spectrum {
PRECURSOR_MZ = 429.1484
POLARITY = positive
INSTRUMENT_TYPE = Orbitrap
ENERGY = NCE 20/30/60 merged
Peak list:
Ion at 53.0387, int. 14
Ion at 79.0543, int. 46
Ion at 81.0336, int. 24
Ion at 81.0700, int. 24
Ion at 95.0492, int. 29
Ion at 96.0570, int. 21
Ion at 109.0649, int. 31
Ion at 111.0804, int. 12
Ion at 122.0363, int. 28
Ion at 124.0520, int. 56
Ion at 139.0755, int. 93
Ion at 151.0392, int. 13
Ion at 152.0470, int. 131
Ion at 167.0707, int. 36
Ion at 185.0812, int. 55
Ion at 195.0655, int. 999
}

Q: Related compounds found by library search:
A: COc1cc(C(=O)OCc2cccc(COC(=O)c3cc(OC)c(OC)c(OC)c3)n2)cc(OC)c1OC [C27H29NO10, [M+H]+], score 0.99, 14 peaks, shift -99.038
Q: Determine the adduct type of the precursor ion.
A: [M+H]+
Q: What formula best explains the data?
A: C22H24N2O5S
Q: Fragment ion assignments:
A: 195.0655 C10H11O4+; 152.0470 C8H8O3+; 139.0755 C8H11O2+; 124.0520 C7H8O2+; 79.0543 C6H7+
Q: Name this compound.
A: Eact
Q: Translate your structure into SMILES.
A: COCCN(C(=O)c1cc(OC)c(OC)c(OC)c1)c1nc(-c2ccccc2)cs1
